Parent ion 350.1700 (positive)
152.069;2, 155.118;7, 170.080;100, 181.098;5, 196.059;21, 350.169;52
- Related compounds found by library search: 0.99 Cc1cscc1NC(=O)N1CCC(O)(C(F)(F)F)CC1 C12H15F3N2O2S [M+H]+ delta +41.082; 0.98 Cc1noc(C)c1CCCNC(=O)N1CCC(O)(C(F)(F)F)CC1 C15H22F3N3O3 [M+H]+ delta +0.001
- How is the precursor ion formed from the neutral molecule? [M+NH4]+
- Molecular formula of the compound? C17H20N2O5
- Annotated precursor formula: C17H24N3O5+
- Assign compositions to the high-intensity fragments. 196.059 C9H10NO4+; 181.098 C9H13N2O2+; 170.080 C8H12NO3+; 155.118 C8H15N2O+
- 2D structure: Cc1ccc(N2CCC(C(=O)N3CCOC(C(=O)O)C3)C2=O)cc1
- Instrument: Bruker timsTOF Pro 2
- Collision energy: 20 eV
- Collision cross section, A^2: 174.5
